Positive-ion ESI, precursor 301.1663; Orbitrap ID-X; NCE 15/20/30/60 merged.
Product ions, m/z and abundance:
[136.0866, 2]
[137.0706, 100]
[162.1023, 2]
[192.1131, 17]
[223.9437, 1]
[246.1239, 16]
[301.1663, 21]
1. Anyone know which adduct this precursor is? [M+H]+
2. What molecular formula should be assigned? C16H20N4O2
3. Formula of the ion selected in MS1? C16H21N4O2+
4. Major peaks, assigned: 192.1131 C10H14N3O+; 137.0706 C7H9N2O+
5. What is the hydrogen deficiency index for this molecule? 9
6. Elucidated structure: C1C(Oc2ccnc(C)c2)CN1C(=O)c1c(C)nn(C)c1C
